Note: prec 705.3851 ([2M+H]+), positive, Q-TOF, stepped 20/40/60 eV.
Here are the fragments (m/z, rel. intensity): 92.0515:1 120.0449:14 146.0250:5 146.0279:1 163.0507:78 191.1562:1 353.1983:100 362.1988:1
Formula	C20H24N4O2
Fragments	353.1983 C20H25N4O2+, 163.0507 C8H7N2O2+, 120.0449 C7H6NO+
Rdbe	11
Smiles	Cc1cccc(N2CCN(C(=O)c3ccc(NC(N)=O)cc3)CC2)c1C
